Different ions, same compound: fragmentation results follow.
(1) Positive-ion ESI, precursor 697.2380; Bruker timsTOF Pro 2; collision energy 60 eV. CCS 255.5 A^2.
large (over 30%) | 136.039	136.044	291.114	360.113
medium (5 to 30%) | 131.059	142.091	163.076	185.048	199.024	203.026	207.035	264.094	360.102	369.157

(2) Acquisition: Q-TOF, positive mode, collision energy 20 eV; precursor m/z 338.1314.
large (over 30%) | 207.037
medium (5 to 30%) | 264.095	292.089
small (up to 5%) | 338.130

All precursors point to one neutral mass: 337.1244 from 697.2380 as [2M+Na]+, 337.1241 from 338.1314 as [M+H]+.
{"formula": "C16H17F2N3O3", "fragments": "from the [M+H]+ precursor, 292.089 C14H12F2N3O2+; 264.095 C13H12F2N3O+; 207.037 C10H5F2N2O+", "smiles": "CCOC(=O)C(C)N(C)C(=O)c1cnn(-c2ccc(F)cc2F)c1"}
